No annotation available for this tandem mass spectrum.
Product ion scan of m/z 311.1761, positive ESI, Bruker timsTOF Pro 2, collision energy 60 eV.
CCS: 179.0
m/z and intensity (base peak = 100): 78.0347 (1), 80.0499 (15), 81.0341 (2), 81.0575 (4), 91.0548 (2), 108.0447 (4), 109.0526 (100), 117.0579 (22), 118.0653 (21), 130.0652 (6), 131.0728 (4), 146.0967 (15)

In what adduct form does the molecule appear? [M+H]+. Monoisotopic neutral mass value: 310.1681. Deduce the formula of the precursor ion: C19H23N2O2+. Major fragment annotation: 146.0967 C10H12N+, 117.0579 C8H7N+, 109.0526 C6H7NO+, 108.0447 C6H6NO+, 80.0499 C5H6N+. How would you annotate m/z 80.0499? C5H6N+. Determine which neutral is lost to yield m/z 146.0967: C9H11NO2. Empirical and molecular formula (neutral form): C19H22N2O2. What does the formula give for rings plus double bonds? 10. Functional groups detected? amide; benzene ring; pyridine. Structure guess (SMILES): CCC1(CC)CN(C(=O)c2ccn(C)c(=O)c2)c2ccccc21.
